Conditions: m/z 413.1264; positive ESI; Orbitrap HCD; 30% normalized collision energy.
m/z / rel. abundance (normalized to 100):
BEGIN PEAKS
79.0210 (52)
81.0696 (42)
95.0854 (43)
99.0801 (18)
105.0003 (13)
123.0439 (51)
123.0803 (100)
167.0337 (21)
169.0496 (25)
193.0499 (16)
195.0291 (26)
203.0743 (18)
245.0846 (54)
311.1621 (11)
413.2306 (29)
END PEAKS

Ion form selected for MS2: [M+H]+. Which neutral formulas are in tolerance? C19H24O8S (-0.2 ppm), C22H27Cl2FS (-0.8 ppm), C13H27Cl2FN2O7 (+2.9 ppm); 100 CHNOPSFCl formulas within 5 ppm. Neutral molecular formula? C19H24O8S. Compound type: Phenylpropanoids and polyketides > Macrolides and analogues. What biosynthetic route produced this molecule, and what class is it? Polyketides / Macrolides / Zearalenones. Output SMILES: C1(SCC(O)C(=O)O)CCCC(C)OC(=O)Cc2cc(O)cc(O)c2C(=O)C1. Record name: Sumalarin C. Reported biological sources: Penicillium sumatraense.
